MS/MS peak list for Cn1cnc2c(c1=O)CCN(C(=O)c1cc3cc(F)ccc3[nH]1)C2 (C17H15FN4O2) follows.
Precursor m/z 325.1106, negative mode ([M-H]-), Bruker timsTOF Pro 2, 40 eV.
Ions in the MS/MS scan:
```
(113.026,2.0)
(123.056,5.8)
(133.034,47.3)
(134.041,100.0)
(147.057,15.7)
(148.050,3.0)
(159.036,5.7)
(161.027,3.4)
(164.083,9.5)
(176.053,2.3)
(177.046,12.0)
(188.041,4.8)
(188.050,2.5)
(266.072,2.3)
(280.089,2.3)
(291.069,8.3)
(292.077,12.9)
(307.099,22.3)
```
CCS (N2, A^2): 180.9
